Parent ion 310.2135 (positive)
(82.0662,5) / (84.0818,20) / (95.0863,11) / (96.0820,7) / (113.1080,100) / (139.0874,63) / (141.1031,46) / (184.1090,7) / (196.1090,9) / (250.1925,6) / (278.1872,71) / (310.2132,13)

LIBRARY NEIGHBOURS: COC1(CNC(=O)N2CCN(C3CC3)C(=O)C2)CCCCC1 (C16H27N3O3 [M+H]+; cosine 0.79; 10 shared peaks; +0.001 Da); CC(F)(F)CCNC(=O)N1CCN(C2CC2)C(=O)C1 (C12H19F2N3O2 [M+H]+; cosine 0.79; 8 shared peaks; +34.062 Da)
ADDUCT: [M+H]+
FORMULA: C16H27N3O3
FRAGMENTS: 278.1872 C15H24N3O2+; 196.1090 C9H14N3O2+; 184.1090 C8H14N3O2+; 141.1031 C7H13N2O+; 139.0874 C7H11N2O+; 113.1080 C6H13N2+; 95.0863 C7H11+; 84.0818 C5H10N+
SMILES: COC1CCC(CNC(=O)N2CCN(C3CC3)C(=O)C2)CC1
NAME: 4-cyclopropyl-N-[(4-methoxycyclohexyl)methyl]-3-oxopiperazine-1-carboxamide
INSTRUMENT: Bruker timsTOF Pro 2
COLLISION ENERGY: 20/40/60 eV combined
CCS: 167.4
